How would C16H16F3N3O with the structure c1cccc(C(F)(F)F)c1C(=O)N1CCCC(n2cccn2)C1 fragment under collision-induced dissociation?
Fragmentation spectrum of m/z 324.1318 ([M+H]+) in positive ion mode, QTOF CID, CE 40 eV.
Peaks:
| mz | rel. int. | ion |
| :-: | :-: | :-: |
| 145.027 | 12 | C7H4F3+ |
| 173.022 | 100 | C8H4F3O+ |
| 182.042 | 6 | C9H6F2NO+ |
| 236.089 | 6 | C13H12F2NO+ |
| 256.096 | 2 | C13H13F3NO+ |
Ion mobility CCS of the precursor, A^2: 161.9
